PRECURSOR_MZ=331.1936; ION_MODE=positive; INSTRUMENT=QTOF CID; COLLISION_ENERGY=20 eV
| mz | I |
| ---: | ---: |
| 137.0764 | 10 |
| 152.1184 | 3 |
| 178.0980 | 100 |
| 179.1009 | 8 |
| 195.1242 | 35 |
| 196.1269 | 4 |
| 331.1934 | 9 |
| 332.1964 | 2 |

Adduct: [M+H]+
Formula: C18H23FN4O
Fragments: 195.1242 C9H15N4O+, 178.0980 C9H12N3O+, 137.0764 C9H10F+
Smiles: Cc1ccc(C(C)NC(=O)N2CCC(c3c[nH]cn3)CC2)cc1F
